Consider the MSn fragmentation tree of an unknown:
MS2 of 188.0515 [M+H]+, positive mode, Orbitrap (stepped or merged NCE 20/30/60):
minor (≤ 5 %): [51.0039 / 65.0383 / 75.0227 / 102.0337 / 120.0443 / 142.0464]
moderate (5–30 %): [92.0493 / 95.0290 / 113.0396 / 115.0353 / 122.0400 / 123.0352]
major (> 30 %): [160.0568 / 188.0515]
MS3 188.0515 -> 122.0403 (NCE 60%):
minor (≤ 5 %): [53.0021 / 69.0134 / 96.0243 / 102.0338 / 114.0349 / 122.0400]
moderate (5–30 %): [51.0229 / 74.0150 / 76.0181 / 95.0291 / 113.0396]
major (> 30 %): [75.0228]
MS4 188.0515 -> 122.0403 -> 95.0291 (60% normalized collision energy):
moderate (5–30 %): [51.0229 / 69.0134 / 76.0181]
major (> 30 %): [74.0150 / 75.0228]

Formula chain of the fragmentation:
C8H8F2NO2+ -(CH3FO2)-> C7H5FN+ -(CHN)-> C6H4F+
- Molecular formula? C8H7F2NO2
- SMILES: Cc1cc(C(=O)O)ncc1C(F)F
- What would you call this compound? 5-(Difluoromethyl)-4-methylpyridine-2-carboxylic acid
